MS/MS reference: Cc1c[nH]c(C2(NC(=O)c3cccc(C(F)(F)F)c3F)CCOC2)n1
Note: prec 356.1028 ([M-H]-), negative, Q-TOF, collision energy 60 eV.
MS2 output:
Large [30-100%]: m/z 163.018 [C7H3F4-],143.011 [C7H2F3-],121.077 [C7H9N2-]
Medium [5-30%]: m/z 288.073 [C15H9F3N3-],248.063,235.046,233.034,186.017 [C8H3F3NO-],119.059,92.996,81.046
Small [0-5%]: m/z 116.996
